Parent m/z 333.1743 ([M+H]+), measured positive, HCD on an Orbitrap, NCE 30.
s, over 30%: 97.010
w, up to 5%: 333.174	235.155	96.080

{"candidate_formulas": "C17H24N4OS (-0.2 ppm), C12H19F3N8 (-4.4 ppm), C10H21FN10S (+4.5 ppm); 18 CHNOPSFCl formulas within 5 ppm", "formula": "C17H24N4OS", "smiles": "Cc1cc(C(=O)NCC2CCN(Cc3cccs3)CC2)n(C)n1"}
